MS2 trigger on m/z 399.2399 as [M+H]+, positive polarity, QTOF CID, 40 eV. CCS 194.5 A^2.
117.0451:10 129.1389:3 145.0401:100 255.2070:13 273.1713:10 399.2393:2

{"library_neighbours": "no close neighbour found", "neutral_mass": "398.2318", "formula": "C22H30N4O3", "smiles": "CN(CC1CCCN(C(=O)c2cnc3cc[nH]c3c2)C1)C(=O)CCC1CCOC1"}
